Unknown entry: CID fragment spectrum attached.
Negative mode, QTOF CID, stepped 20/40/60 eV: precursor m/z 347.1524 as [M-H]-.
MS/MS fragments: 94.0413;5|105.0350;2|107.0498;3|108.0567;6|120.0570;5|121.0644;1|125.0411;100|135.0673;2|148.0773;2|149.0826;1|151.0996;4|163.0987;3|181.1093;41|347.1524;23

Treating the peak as [M-H]- leaves a neutral of 347.1524 + 1.0073 = 348.1597 Da.
Accurate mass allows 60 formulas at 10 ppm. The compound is C17H21FN4O3 (-0.3 ppm, 9 rings plus double bonds).
Candidate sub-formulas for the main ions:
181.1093 C8H13N4O-, loss of C9H7FO2
125.0411 C7H6FO-, loss of C10H14N4O2
120.0570 C6H6N3-, loss of C11H14FNO3
108.0567 C5H6N3-, loss of C12H14FNO3
94.0413 C4H4N3-, loss of C13H16FNO3
Rough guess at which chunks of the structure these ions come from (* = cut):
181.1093 *N(C)CC1OCCC1c1ncn[nH]1
125.0411 *Oc1cc(C)ccc1F
108.0567 *CCC(*)c1ncn[nH]1
94.0413 *CC(*)c1ncn[nH]1
Output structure Cc1ccc(F)c(OCC(=O)N(C)CC2OCCC2c2ncn[nH]2)c1, formula C17H21FN4O3.
